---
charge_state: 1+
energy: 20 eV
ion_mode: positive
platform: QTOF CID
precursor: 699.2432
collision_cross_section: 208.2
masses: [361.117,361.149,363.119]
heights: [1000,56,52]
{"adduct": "[2M+Na]+", "formula": "C19H18N2O4", "precursor_ion": "C38H36N4NaO8+"}
